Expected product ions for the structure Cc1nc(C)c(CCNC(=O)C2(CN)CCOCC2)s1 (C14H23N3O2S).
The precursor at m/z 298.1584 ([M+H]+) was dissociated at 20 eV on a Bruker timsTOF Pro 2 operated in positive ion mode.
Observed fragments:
+++ (>30%) | 140.053,157.080,298.159
++ (5-30%) | 114.092,269.132,281.132
+ (<5%) | 85.065,97.065,113.060
